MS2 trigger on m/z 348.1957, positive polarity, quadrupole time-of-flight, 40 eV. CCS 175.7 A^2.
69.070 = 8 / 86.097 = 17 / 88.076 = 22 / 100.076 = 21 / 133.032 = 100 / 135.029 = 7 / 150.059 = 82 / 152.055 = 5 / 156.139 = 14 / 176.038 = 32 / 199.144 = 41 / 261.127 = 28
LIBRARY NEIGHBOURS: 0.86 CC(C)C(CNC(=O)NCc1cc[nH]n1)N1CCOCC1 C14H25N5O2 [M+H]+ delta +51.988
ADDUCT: [M+H]+
CANDIDATE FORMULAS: C15H29N3O4S (+1.6 ppm), C17H30ClNO4 (+6.0 ppm), C21H24F3N (+6.7 ppm); 33 CHNOPSFCl formulas within 10 ppm
FORMULA: C15H29N3O4S
FRAGMENTS: 261.127 C11H21N2O3S+; 199.144 C10H19N2O2+; 176.038 C6H10NO3S+; 150.059 C5H12NO2S+; 133.032 C5H9O2S+; 100.076 C5H10NO+; 88.076 C4H10NO+; 86.097 C5H12N+
NEUTRAL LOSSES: C4H9NO (morpholine) to 261.127
RDBE: 3
SMILES: CC(C)C(CNC(=O)NCC1CCS(=O)(=O)C1)N1CCOCC1
NAME: 3-[(1,1-dioxo-1lambda6-thiolan-3-yl)methyl]-1-[3-methyl-2-(morpholin-4-yl)butyl]urea
